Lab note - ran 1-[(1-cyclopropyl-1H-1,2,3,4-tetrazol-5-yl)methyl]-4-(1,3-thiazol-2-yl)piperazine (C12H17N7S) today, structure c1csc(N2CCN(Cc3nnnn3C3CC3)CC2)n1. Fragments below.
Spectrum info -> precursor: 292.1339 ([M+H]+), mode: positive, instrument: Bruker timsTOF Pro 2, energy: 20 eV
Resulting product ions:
mz = [182.075, 292.134, 127.033, 82.065, 184.071, 101.017]
rel_int = [100, 9, 8, 6, 6, 3]
assignment = ["C8H12N3S+", "C12H18N7S+", "C5H7N2S+", "C5H8N+", "", "C3H5N2S+"]
CCS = 163.4
